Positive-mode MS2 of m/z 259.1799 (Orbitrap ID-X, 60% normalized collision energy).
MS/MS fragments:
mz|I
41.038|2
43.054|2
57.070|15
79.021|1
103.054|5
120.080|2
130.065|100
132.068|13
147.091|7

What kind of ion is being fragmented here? [M+H]+. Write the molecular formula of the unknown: C16H22N2O. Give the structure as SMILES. Cc1[nH]c2ccccc2c1NC(=O)CCC(C)(C)C.
